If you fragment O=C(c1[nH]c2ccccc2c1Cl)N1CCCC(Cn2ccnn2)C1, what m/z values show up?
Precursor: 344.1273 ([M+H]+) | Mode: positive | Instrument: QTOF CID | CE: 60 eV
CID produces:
W, 0-5%: m/z 164.026
M, 5-30%: m/z 98.097 [C6H12N+]
S, 30-100%: m/z 123.000, 150.011 [C8H5ClN+], 178.006 [C9H5ClNO+]
